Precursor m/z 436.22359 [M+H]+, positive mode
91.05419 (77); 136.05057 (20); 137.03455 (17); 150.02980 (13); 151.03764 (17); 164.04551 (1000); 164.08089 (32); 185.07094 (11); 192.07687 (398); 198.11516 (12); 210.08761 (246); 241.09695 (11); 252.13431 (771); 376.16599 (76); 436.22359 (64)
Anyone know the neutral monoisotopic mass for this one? 435.2158
Formulas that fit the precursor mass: C12H28F3N9O5 (-0.5 ppm), C25H29N3O4 (+1.2 ppm), C15H36ClFN5O4P (-3.3 ppm), C17H34Cl2F3N5 (+4.5 ppm); 56 CHNOPSFCl formulas within 5 ppm
What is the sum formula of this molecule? C25H29N3O4
Q: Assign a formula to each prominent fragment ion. 376.16599 C22H22N3O3+, 252.13431 C12H18N3O3+, 210.08761 C9H12N3O3+, 192.07687 C9H10N3O2+, 164.04551 C7H6N3O2+, 91.05419 C7H7+
Any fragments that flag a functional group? 91.05419 = benzyl/tropylium
Please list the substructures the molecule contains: lactam, urea, benzene ring
Translate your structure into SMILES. CC(C)OCCCN1CC2=C(C1=O)C(c1ccc(OCc3ccccc3)cc1)NC(=O)N2
MS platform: Orbitrap ID-X
Which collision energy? NCE 15/20/30/60 merged
